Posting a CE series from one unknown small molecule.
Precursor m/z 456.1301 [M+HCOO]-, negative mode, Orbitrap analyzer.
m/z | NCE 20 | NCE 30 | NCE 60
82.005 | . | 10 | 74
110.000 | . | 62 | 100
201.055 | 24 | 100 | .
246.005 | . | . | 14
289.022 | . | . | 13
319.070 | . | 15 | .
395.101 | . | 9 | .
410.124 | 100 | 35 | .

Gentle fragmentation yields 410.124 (C22H20NO7-) as the main ion, while stronger fragmentation makes 110.000 (C5H2O3-) the main ion.
Identify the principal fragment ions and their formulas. 410.124 C22H20NO7-, 319.070 C15H13NO7-, 201.055 C12H9O3-, 110.000 C5H2O3-, 82.005 C4H2O2-
From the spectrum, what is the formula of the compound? C22H21NO7
Please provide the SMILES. c1ccccc1COc1coc(C(=O)Nc2cc(OC)c(OC)c(OC)c2)cc1=O
